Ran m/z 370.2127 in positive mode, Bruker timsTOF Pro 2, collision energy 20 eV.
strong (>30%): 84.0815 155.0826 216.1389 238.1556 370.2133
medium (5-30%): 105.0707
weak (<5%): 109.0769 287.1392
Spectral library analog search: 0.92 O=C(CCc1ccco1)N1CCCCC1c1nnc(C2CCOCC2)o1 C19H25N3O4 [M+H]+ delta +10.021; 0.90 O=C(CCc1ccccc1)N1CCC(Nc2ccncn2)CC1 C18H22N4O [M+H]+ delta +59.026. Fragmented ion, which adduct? [M+H]+. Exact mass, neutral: 369.2052. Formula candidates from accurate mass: C21H27N3O3 (+0.5 ppm), C20H32ClNO3 (-4.5 ppm), C13H32ClN7OS (-6.3 ppm), C16H33FNO5P (-7.1 ppm); 44 CHNOPSFCl formulas within 10 ppm. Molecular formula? C21H27N3O3. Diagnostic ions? 84.0815 = tetrahydropyridinium (piperidine type). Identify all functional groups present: amide; benzene ring; piperidine. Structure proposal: CC(C(=O)N1CCCCC1c1nnc(C2CCOCC2)o1)c1ccccc1. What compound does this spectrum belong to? (2R)-1-{2-[5-(oxan-4-yl)-1,3,4-oxadiazol-2-yl]piperidin-1-yl}-2-phenylpropan-1-one.
